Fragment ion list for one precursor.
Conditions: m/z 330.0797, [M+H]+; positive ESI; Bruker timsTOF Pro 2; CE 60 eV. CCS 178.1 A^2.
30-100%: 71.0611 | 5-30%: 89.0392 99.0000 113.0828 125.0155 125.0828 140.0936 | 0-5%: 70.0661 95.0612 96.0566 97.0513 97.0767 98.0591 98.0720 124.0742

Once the [M+H]+ adduct is accounted for, M = 330.0797 - 1.0073 = 329.0724 Da.
72 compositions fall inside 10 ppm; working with C12H16ClN5O2S (+3.3 ppm; RDBE 7).
Fragment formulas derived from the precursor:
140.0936 C5H10N5+, loss of C7H7ClO2S
125.0828 C5H9N4+, loss of C7H8ClNO2S
125.0155 C7H6Cl+, loss of C5H11N5O2S; chlorobenzyl
113.0828 C4H9N4+, loss of C8H8ClNO2S
89.0392 C7H5+, loss of C5H12ClN5O2S
Verdict: Cc1ccc(S(=O)(=O)NCc2nnc(N(C)C)[nH]2)cc1Cl (formula C12H16ClN5O2S).
